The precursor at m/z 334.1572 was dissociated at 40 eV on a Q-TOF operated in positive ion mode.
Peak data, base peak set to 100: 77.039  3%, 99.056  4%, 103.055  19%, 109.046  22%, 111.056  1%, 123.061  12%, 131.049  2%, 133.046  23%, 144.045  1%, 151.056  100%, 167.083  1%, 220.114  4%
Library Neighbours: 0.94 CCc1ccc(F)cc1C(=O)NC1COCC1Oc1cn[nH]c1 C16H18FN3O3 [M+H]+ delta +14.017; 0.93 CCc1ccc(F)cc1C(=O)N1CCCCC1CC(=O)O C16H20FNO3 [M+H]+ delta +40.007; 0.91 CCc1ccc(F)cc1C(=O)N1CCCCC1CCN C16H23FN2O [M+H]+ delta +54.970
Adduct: [M+H]+
Formula: C17H20FN3O3
Diagnostic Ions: 109.046 = fluorobenzyl, 77.039 = phenyl
Rdbe: 9
Smiles: CCc1ccc(F)cc1C(=O)NC1COCC1Oc1cnn(C)c1
